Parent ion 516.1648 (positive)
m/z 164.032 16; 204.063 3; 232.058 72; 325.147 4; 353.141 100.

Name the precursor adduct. [M+H]+. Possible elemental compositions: C24H29Cl2F6N (-1.2 ppm), C27H25ClF3N3O2 (-2.4 ppm), C23H29ClF2N3O4P (+4.5 ppm); 204 CHNOPSFCl formulas within 5 ppm. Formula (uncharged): C27H25ClF3N3O2. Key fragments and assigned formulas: 353.141 C21H22ClN2O+; 325.147 C20H22ClN2+; 232.058 C10H9F3NO2+; 204.063 C9H9F3NO+; 164.032 C6H5F3NO+. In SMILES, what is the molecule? c1cc(Cl)ccc1CC(c1cccc(C#N)c1)C(C)NC(=O)C(C)(C)Oc1ccc(C(F)(F)F)cn1. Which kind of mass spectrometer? Orbitrap ID-X. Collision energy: 15% (normalized).
